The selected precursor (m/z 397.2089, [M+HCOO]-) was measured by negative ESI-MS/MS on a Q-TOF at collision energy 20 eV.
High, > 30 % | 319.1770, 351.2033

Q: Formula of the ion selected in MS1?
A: C18H29N4O6-
Q: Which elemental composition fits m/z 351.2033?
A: C17H27N4O4-
Q: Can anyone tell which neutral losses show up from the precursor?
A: CH2O2 (formic acid from the adduct) to 351.2033
Q: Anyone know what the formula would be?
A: C17H28N4O4
Q: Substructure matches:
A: amide; alcohol; methoxy
Q: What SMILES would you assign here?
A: COC1(CC(=O)NCC2CC(c3nn(C)c(=O)n3C)CC2O)CCC1
